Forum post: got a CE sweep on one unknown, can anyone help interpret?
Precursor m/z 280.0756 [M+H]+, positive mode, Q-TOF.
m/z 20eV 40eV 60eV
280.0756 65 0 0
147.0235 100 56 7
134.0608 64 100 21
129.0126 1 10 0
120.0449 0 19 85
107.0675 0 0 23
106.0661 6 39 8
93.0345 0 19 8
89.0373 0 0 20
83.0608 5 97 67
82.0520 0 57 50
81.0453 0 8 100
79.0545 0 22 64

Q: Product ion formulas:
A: 134.0608 C8H8NO+; 129.0126 C4H5N2OS+; 120.0449 C7H6NO+; 106.0661 C7H8N+; 93.0345 C6H5O+; 89.0373 C7H5+; 83.0608 C4H7N2+; 82.0520 C4H6N2+
Q: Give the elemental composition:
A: C12H13N3O3S
Q: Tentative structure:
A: Cc1[nH]ncc1S(=O)(=O)N1CCOc2ccccc21
